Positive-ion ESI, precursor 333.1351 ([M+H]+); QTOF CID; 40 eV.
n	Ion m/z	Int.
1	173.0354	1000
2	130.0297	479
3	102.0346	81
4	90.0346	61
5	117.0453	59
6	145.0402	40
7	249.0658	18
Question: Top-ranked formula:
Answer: C19H16N4O2
Question: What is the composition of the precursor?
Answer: C19H17N4O2+
Question: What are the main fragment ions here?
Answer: 173.0354 C9H5N2O2+; 130.0297 C8H4NO+; 102.0346 C7H4N+
Question: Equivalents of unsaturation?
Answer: 14
Question: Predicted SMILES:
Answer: CC(C)c1noc(-c2ccccc2C(=O)Nc2cccc(C#N)c2)n1
